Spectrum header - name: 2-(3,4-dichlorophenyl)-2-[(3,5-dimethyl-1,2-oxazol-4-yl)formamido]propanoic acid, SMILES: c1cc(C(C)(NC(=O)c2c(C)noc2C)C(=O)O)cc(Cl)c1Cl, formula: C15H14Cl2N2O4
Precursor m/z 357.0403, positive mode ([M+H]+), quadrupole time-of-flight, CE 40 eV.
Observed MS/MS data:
# S above 30% of base peak
124.039 [C6H6NO2+] / 170.977 [C8H5Cl2+]
# M 5-30%
141.064 / 142.053 / 311.037 [C14H13Cl2N2O2+]
Ion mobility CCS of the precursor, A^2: 185.1
